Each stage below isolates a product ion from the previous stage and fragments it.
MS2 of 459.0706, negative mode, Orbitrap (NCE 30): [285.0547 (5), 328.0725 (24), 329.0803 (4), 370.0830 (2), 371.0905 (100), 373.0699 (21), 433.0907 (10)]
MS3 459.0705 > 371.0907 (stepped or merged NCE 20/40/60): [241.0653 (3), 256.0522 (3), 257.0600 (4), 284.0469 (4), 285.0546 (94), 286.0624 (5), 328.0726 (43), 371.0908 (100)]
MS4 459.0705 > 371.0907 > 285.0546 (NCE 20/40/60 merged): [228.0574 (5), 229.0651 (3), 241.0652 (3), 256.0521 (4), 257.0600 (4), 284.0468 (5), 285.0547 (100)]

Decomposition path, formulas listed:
C25H15O9- -(C2O4)-> C23H15O5-
- Adduct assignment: [M-H]-
- Which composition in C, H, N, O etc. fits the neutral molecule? C25H16O9
- Give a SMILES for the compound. CC(=O)Oc1ccc2c(c1)Oc1cc(OC(C)=O)ccc1C21OC(=O)c2cc(C(=O)O)ccc21
- Name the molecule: 5-Carboxyfluorescein diacetate
